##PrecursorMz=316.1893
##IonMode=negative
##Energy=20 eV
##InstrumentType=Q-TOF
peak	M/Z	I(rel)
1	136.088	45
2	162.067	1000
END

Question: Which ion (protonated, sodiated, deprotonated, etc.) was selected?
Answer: [M-H]-
Question: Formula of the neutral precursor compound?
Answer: C15H23N7O
Question: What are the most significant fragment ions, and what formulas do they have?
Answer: 162.067 C8H8N3O-, 136.088 C7H10N3-
Question: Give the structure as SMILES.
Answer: CC1CC1c1cc(NC(=O)Nc2ccn(CCN(C)C)n2)[nH]n1
